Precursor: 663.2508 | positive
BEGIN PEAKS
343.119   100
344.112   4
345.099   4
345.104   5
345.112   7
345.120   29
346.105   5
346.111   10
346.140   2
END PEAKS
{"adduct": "[2M+Na]+", "formula": "C17H21ClN2O2", "instrument": "Bruker timsTOF Pro 2", "collision_energy": "40 eV", "ccs": "245.7"}
